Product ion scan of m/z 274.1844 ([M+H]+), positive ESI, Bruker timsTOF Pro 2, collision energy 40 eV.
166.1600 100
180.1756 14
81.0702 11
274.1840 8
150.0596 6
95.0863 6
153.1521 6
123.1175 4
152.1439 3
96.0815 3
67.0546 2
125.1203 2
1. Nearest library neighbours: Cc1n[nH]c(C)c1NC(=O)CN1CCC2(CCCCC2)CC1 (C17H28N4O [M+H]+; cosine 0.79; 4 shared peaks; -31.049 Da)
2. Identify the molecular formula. C14H27NO2S
3. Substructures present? sulfone, tertiary amine, pyrrolidine
4. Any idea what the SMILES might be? C1CC2(CCC(C)CC2)CN1CCS(=O)(=O)CC
